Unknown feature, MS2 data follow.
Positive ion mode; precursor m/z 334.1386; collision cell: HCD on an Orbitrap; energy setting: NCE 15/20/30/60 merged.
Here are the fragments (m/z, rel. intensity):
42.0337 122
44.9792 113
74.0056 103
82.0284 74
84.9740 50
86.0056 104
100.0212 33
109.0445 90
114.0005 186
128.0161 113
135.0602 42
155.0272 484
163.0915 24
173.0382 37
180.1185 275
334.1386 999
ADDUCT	[M+H]+
FORMULA	C17H20FN3OS
SMILES	CNc1snc(C)c1C(=O)N1CCC(Cc2ccc(F)cc2)C1
